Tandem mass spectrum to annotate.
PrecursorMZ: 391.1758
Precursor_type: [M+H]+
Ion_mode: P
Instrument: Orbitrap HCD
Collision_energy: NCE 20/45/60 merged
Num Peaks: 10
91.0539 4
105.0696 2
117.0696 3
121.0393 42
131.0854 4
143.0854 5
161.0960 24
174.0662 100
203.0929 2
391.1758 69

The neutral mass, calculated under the [M+H]+ assumption, is 391.1758 - 1.0073 = 390.1685 Da.
Within 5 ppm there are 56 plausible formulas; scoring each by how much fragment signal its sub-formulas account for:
C17H23ClN8O +0.5 ppm, 100%
C12H20F2N10O3 -0.7 ppm, 100%
C16H23N8O2P +0.9 ppm, 100%
C22H22N4O3 -1.7 ppm, 100%
Parsimony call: C22H22N4O3 (-1.7 ppm, RDBE 14) beats C17H23ClN8O, which covers the fragments equally but needs more heteroatom kinds.
Assigned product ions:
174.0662 C9H8N3O+, loss of C13H15NO2
161.0960 C11H13O+, loss of C11H10N4O2
143.0854 C11H11+, loss of C11H12N4O3
131.0854 C10H11+, loss of C12H12N4O3
91.0539 C7H7+, loss of C15H16N4O3
Annotation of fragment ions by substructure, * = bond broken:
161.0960 *C1(c2ccccc2)CCOCC1
These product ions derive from O=C(N1CC(c2nc(-c3ccncc3)no2)C1)C1(c2ccccc2)CCOCC1, molecular formula C22H22N4O3.
